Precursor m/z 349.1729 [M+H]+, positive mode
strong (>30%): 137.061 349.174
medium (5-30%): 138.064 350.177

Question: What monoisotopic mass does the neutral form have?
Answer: 348.1649
Question: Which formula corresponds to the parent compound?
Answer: C19H22F2N2O2
Question: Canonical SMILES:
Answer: Cc1oc(C)c(C(=O)NCC2CCN(c3ccc(F)c(F)c3)C2)c1C
Question: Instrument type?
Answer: Bruker timsTOF Pro 2
Question: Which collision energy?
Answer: 20 eV
Question: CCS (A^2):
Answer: 181.9
